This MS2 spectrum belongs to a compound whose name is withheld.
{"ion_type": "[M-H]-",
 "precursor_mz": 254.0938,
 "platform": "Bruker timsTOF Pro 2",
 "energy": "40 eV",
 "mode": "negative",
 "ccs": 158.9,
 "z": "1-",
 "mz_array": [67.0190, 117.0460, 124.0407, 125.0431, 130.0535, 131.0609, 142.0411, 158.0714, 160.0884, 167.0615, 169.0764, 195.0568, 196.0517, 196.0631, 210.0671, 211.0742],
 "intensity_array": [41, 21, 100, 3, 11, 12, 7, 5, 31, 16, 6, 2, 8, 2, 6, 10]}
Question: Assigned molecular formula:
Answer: C14H13N3O2
Question: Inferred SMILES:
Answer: CN(Cc1nc2ccccc2[nH]1)C(=O)c1ccoc1
